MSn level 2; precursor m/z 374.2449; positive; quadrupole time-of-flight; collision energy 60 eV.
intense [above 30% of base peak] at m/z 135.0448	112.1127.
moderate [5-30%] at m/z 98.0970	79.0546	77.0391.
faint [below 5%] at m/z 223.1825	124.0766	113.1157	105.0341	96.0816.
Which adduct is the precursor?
[M+H]+
Identify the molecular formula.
C21H31N3O3
Give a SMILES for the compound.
C1CCCCCN1CC1CCCN(C(=O)NCc2cccc3c2OCO3)C1
